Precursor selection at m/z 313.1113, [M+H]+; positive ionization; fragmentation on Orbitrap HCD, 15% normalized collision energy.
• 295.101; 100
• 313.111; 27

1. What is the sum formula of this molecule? C16H16N4OS
2. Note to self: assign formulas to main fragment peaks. 295.101 C16H15N4S+
3. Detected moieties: alcohol; thioether; benzene ring; pyridine; pyrimidine
4. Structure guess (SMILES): CSc1ccc(C(O)CNc2ncnc3ncccc23)cc1
